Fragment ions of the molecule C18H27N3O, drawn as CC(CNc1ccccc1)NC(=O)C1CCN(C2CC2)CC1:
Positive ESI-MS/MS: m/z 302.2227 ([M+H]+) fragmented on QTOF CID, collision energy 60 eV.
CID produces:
Big peaks (above 30% of base peak): 118.0660 / 82.0655 / 134.0970 / 124.1130 / 119.0729 / 94.0661 / 106.0663 / 80.0499 / 96.0813 / 91.0547 / 93.0576 / 122.0972
Collision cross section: 171.3
